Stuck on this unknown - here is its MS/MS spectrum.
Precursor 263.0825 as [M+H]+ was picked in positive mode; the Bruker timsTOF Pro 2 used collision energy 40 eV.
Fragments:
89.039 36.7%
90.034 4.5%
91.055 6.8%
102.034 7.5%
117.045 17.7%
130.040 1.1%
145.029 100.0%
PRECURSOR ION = C16H11N2O2+
FORMULA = C16H10N2O2
GROUPS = amide; nitrile; benzene ring; furan
SMILES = N#Cc1cccc(NC(=O)c2cc3ccccc3o2)c1
